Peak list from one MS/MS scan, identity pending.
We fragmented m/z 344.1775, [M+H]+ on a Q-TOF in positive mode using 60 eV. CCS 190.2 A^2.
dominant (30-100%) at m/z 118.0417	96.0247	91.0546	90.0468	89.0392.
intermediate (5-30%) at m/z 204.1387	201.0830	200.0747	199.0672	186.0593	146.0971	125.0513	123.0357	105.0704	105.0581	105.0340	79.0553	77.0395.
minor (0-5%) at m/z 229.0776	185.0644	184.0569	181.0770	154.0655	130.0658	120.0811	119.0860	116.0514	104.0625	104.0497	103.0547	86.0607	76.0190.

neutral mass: 343.1696
diagnostic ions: 105.0340 = benzoyl, 91.0546 = benzyl/tropylium
formula: C19H22FN3O2
rdbe: 10
groups: amide; aniline nitrogen; benzene ring; pyridine; morpholine; aryl fluoride
smiles: CC1CN(C(=O)c2ccc(CNc3ccc(F)cn3)cc2)CC(C)O1
